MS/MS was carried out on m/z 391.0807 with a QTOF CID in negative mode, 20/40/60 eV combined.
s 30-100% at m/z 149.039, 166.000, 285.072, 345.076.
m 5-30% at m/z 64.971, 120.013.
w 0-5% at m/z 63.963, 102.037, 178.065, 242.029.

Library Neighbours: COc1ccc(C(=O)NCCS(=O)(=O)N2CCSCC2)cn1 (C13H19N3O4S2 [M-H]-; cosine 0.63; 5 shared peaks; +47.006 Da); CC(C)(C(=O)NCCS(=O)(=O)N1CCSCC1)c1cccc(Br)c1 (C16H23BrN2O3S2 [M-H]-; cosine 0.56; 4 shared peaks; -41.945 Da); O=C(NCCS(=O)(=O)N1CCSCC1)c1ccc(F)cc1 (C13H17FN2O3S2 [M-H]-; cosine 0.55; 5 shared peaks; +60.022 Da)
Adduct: [M+HCOO]-
Neutral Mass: 346.0821
Formula: C14H19FN2O3S2
Fragments: 345.076 C14H18FN2O3S2-, 285.072 C12H14FN2O3S-, 166.000 C4H8NO2S2-, 120.013 C3H6NO2S-, 64.971 HO2S-
Groups: amide; sulfonamide; thioether; benzene ring; aryl fluoride
Smiles: C1CSCCN1S(=O)(=O)CCNC(=O)Cc1ccc(F)cc1
